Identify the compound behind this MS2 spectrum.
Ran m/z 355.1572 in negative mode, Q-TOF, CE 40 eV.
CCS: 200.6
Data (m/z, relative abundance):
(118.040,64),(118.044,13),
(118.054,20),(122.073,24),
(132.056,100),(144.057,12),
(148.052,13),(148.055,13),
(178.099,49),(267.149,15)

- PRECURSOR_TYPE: [M-H]-
- What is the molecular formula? C19H21FN4O2
- Deduced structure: O=C(Nc1cccnc1N1CCOCC1)NC1CC1c1cccc(F)c1
